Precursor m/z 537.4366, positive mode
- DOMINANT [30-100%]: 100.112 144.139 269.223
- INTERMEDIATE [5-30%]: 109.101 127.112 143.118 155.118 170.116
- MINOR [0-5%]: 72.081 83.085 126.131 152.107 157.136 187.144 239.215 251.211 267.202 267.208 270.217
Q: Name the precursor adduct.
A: [2M+H]+
Q: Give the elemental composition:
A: C15H28N2O2
Q: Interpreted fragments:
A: 269.223 C15H29N2O2+, 144.139 C8H18NO+, 143.118 C7H15N2O+, 109.101 C8H13+, 100.112 C6H14N+
Q: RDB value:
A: 3
Q: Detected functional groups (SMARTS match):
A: urea
Q: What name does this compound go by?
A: 3-[(1-ethylcyclopropyl)methyl]-1-{[(2R,3R)-2-(propan-2-yl)oxolan-3-yl]methyl}urea
Q: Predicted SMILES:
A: C1CC1(CC)CNC(=O)NCC1CCOC1C(C)C
Q: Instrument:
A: Bruker timsTOF Pro 2
Q: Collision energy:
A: 40 eV
Q: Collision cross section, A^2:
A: 244.4
